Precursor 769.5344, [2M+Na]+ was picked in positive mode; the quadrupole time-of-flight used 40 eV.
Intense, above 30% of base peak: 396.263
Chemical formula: C22H35N3O2. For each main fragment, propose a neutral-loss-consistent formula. 396.263 C22H35N3NaO2+.
